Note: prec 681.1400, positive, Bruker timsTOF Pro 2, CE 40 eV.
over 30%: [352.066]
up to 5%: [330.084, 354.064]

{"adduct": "[2M+Na]+", "formula": "C14H19NO4S2", "fragments": "352.066 C14H19NNaO4S2+"}
